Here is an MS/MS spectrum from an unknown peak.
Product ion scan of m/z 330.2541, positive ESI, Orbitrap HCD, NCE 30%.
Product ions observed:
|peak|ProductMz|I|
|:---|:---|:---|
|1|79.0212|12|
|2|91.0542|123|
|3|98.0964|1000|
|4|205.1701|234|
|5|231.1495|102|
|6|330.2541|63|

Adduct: [M+H]+
Formula: C20H31N3O
Smiles: O=C(NC1CCCCC1)N(Cc1ccccc1)CC1CCNCC1
